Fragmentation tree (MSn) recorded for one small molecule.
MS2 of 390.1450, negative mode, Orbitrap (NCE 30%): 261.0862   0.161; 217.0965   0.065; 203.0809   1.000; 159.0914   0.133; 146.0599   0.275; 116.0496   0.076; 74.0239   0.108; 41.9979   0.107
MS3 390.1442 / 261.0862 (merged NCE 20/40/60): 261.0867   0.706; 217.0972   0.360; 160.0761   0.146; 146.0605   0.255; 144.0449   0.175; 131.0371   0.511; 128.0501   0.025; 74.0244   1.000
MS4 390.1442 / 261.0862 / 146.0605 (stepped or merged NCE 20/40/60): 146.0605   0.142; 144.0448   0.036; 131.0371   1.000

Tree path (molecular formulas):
C22H20N3O4-, minus C9H7N gives C13H13N2O4-, minus C4H5NO3 gives C9H8NO-
- What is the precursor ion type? [M-H]-
- Identify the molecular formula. C22H21N3O4
- Propose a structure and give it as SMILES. COc1ccc2c(ccn2CC(=O)NC(Cc2c[nH]c3ccccc23)C(=O)O)c1
